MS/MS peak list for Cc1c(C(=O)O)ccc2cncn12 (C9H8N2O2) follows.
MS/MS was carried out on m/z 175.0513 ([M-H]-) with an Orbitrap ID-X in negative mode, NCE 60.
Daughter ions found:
peak_mz:
41.0141 44.9977 51.0235 54.0345 90.0344 91.0295 115.0296 116.0376 130.0530 131.0609 162.0429
RA:
8 13 4 3 15 4 5 3 100 12 8
annotation:
- [CHO2-] - - - - [C7H3N2-] [C7H4N2-] [C8H6N2-] [C8H7N2-] [C8H6N2O2-]
